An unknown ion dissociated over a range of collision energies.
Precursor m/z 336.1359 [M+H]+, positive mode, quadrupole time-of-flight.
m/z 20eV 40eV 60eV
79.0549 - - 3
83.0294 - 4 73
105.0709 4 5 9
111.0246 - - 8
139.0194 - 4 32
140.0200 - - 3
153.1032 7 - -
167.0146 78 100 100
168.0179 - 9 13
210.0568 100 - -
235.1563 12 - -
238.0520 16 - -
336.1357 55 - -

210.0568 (C10H9FNO3+) rules the low-energy spectrum, and 167.0146 (C8H4FO3+) rules the high-energy one.
What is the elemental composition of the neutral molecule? C16H18FN3O4
Output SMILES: CC(NC(=O)c1ccc(C(=O)O)cc1F)c1nc(C(C)(C)C)no1
